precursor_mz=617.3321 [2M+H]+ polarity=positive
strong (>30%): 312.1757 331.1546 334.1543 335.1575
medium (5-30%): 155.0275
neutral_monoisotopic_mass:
308.1637
What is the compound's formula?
C18H20N4O
MS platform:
Bruker timsTOF Pro 2
Energy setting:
20 eV
CCS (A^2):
240.1
